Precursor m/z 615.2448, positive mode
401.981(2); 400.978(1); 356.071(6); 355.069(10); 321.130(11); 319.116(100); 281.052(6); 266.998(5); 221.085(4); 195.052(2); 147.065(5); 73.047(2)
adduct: [2M+Na]+
formula: C16H16N4O2
fragments: 319.116 C16H16N4NaO2+
rdbe: 11
smiles: c1cc(C#N)cc(NC(=O)CCn2cnc(C)c(C)c2=O)c1
name: N-(3-cyanophenyl)-3-(4,5-dimethyl-6-oxo-1,6-dihydropyrimidin-1-yl)propanamide
instrument: Bruker timsTOF Pro 2
collision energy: 40 eV
ccs: 229.8
